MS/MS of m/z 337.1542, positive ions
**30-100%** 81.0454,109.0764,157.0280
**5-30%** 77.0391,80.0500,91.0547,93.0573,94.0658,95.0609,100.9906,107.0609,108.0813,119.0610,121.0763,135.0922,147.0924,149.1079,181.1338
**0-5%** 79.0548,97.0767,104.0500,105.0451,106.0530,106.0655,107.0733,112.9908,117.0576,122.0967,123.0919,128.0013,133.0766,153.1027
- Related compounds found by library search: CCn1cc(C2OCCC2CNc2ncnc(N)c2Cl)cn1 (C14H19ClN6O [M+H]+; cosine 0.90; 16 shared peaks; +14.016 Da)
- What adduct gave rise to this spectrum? [M+H]+
- MONOISOTOPIC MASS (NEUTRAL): 336.1465
- Possible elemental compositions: C15H21ClN6O (+1.1 ppm), C14H25ClF4O2 (-3.0 ppm), C15H26FO5P (-9.7 ppm); 53 CHNOPSFCl formulas within 10 ppm
- What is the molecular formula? C15H21ClN6O
- Assigned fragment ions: 157.0280 C5H6ClN4+; 109.0764 C6H9N2+; 81.0454 C4H5N2+
- Any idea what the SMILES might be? CCn1cc(C2OCCCC2CNc2ncnc(N)c2Cl)cn1
- Which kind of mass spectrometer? Bruker timsTOF Pro 2
- Which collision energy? 60 eV
- CCS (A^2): 179.0
